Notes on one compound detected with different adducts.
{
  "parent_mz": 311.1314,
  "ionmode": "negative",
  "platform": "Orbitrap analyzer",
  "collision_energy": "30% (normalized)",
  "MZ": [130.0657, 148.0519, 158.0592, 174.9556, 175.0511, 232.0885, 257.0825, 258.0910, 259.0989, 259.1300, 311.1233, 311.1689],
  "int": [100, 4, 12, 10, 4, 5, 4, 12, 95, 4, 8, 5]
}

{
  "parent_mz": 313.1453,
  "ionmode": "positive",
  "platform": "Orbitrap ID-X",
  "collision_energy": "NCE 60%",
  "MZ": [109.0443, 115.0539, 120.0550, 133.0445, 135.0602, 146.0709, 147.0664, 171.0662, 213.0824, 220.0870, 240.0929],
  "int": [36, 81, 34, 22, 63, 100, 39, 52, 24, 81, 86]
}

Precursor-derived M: 312.1387 from 311.1314 as [M-H]-, 312.1380 from 313.1453 as [M+H]+.
- Give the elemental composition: C17H17FN4O
- What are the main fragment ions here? from the [M-H]- precursor, 259.0989 C16H11N4-; 258.0910 C16H10N4-; 257.0825 C16H9N4-; 158.0592 C8H6N4-; 130.0657 C9H8N-
- What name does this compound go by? N-[2-(2-Fluorophenyl)-2-methoxypropyl]pyrido[2,3-d]pyrimidin-4-amine
- Compound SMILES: COC(C)(CNc1ncnc2ncccc12)c1ccccc1F
